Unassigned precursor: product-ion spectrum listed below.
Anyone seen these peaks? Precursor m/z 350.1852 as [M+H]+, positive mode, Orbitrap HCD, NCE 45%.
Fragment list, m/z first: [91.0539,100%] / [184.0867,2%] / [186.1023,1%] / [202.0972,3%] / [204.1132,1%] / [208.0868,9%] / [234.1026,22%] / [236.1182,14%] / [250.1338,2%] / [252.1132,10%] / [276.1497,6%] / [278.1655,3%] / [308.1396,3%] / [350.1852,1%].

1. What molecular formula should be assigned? C21H23N3O2
2. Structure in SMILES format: CCOC(=O)c1nc(N(Cc2ccccc2)C(C)C)c2ccccc2n1
